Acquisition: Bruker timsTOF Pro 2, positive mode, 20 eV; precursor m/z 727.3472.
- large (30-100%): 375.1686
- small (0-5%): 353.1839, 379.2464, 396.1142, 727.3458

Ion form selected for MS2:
[2M+Na]+
Suggest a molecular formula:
C21H24N2O3
